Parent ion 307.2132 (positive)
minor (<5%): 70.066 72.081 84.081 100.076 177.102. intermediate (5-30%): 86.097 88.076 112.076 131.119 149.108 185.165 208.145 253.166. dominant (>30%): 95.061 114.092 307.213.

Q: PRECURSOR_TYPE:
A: [M+H]+
Q: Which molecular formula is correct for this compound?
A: C16H26N4O2
Q: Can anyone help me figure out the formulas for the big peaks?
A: 253.166 C12H21N4O2+, 185.165 C10H21N2O+, 131.119 C6H15N2O+, 114.092 C6H12NO+, 95.061 C5H7N2+
Q: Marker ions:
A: 100.076 = methylene-morpholinium
Q: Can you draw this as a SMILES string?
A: CN1CCOC(CN(CC2CC2)C(=O)Cc2cnn(C)c2)C1
Q: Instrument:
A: Bruker timsTOF Pro 2
Q: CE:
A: 20/40/60 eV combined
Q: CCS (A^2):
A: 170.2
